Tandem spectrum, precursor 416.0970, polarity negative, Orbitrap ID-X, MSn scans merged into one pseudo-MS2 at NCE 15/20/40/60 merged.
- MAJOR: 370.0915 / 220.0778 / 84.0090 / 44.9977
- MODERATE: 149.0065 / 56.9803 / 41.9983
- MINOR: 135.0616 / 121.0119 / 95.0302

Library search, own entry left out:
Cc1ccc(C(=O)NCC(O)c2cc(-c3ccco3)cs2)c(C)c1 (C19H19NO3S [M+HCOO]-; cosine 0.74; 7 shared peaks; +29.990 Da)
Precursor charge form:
[M+HCOO]-
Which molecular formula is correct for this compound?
C20H18FNO3S
Exercise: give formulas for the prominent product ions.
370.0915 C20H17FNO3S-; 220.0778 C12H11FNO2-; 149.0065 C8H5OS-; 135.0616 C9H8F-; 84.0090 C3H2NO2-; 41.9983 CNO-
Which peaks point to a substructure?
41.9983 = cyanate
Output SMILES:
O=C(NCC(O)c1ccc(-c2ccco2)s1)C1(c2ccc(F)cc2)CC1
